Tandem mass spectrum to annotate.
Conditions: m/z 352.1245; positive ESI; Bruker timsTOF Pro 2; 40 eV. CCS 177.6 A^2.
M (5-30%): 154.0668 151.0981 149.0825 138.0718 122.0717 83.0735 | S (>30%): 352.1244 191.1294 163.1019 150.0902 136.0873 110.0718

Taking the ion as [M+H]+, the neutral mass is 352.1245 - 1.0073 = 351.1172 Da.
At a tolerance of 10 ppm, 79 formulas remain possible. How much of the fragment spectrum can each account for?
C15H18FN5O2S +2.0 ppm, 100%
C12H16F3N5O4 +5.1 ppm, 100%
C11H18FN5O7 -5.1 ppm, 100%
Tie-break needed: C15H18FN5O2S = C12H16F3N5O4 on fragment coverage. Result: C15H18FN5O2S (+2.0 ppm, RDBE 9).
Peak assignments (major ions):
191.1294 C10H15N4+, loss of C5H4FNO2S
151.0981 C7H11N4+, loss of C8H8FNO2S
136.0873 C7H10N3+, loss of C8H9FN2O2S
122.0717 C6H8N3+, loss of C9H11FN2O2S
110.0718 C5H8N3+, loss of C10H11FN2O2S
Substructures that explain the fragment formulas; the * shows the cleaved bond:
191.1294 *N1CCCC(c2nncn2C2CC2)C1
151.0981 *N1CCCC(c2nncn2*)C1
122.0717 *C(*)c1nncn1C1CC1
110.0718 *c1nncn1C1CC1
In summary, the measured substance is O=S(=O)(c1cncc(F)c1)N1CCCC(c2nncn2C2CC2)C1, of composition C15H18FN5O2S.
